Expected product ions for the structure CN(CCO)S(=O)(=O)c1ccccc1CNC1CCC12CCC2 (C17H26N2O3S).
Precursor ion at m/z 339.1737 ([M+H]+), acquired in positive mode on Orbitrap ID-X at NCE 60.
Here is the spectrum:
55.0543:34 <C4H7+>; 58.0652:9 <C3H8N+>; 67.0542:100 <C5H7+>; 76.0757:8 <C3H10NO+>; 91.0543:8 <C7H7+>; 93.0699:16 <C7H9+>; 95.0855:26 <C7H11+>; 152.0165:8 <C7H6NOS+>
